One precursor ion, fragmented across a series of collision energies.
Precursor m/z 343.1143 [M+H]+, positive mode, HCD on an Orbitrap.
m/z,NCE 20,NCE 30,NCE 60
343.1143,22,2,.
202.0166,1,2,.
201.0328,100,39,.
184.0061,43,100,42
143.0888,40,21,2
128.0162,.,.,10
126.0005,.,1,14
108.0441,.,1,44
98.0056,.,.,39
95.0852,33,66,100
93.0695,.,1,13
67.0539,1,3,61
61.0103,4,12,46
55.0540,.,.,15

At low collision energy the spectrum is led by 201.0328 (C7H9N2O3S+); at high energy, 95.0852 (C7H11+) takes over.
FRAGMENTS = 201.0328 C7H9N2O3S+; 184.0061 C7H6NO3S+; 143.0888 C8H15S+; 128.0162 C5H6NOS+; 126.0005 C5H4NOS+; 108.0441 C6H6NO+; 98.0056 C4H4NS+; 95.0852 C7H11+
FORMULA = C15H22N2O3S2
SMILES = CSCC1CCC(NC(=O)c2ncccc2S(C)(=O)=O)CC1
